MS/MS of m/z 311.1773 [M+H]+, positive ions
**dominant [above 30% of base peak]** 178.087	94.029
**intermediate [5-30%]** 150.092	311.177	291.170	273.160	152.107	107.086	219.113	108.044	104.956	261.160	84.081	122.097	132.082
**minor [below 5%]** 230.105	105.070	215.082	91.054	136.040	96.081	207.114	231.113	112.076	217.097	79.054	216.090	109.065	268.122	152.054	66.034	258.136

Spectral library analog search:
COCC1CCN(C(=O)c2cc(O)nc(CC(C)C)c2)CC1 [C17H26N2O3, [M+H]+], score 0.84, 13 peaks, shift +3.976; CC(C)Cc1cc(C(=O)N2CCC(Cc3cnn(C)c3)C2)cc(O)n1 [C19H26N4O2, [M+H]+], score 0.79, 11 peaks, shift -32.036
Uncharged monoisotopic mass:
310.1693
What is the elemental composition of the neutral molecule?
C16H23FN2O3
Fragment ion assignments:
178.087 C10H12NO2+, 150.092 C9H12NO+, 94.029 C5H4NO+
Class-specific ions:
84.081 = tetrahydropyridinium (piperidine type)
What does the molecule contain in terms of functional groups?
amide, alcohol, pyridine, piperidine
Which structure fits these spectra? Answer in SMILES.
C1(F)(CO)CCCN(C(=O)c2cc(O)nc(CC(C)C)c2)C1
Structure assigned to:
4-[3-fluoro-3-(hydroxymethyl)piperidine-1-carbonyl]-6-(2-methylpropyl)pyridin-2-ol
Instrument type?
Bruker timsTOF Pro 2
CE:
40 eV
CCS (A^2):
176.1
